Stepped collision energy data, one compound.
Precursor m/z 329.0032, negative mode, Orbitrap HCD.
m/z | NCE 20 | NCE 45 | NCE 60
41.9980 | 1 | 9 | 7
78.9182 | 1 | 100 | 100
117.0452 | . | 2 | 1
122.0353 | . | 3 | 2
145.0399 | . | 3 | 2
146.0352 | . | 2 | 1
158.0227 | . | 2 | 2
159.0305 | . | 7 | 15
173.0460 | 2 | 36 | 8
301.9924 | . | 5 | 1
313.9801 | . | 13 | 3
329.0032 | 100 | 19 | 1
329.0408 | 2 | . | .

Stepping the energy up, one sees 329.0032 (C14H10BrN4O-) lose its lead to 78.9182 (Br-).
Q: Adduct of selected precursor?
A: [M-H]-
Q: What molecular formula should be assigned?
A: C14H11BrN4O
Q: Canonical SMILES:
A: Cc1cc2ncc(NC(=O)c3cccc(Br)c3)cn2n1
